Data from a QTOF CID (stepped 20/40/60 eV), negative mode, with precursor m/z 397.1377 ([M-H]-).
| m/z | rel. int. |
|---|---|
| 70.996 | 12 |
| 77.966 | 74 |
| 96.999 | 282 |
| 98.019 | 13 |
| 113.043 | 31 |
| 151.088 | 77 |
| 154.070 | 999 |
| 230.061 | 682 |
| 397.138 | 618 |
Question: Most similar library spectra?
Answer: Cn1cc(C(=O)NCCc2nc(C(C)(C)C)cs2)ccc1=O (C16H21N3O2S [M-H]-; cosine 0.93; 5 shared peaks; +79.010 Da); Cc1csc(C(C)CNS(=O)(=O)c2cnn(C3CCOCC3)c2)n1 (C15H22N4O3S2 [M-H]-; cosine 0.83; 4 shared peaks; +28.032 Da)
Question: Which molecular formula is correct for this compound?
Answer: C17H26N4O3S2
Question: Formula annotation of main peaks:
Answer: 230.061 C8H12N3O3S-, 154.070 C8H12NS-, 151.088 C8H11N2O-, 96.999 C4H3NS-, 77.966 NO2S-
Question: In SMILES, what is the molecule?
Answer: CC(C)(C)c1csc(CCNS(=O)(=O)c2cnn(C3CCOCC3)c2)n1
